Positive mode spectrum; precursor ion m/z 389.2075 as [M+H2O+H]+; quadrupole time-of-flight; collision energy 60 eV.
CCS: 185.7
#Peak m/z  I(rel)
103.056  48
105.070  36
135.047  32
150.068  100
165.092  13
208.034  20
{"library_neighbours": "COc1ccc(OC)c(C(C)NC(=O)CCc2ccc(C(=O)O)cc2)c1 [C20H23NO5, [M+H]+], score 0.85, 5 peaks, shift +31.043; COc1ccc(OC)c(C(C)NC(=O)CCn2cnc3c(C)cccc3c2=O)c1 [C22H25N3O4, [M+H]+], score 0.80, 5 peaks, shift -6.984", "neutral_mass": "370.1893", "formula": "C21H26N2O4", "smiles": "c1cc(C)c(NC(=O)c2ccc(OC)cc2OCCC)cc1C(=O)NCC", "name": "N-[5-(ethylcarbamoyl)-2-methylphenyl]-4-methoxy-2-propoxybenzamide"}
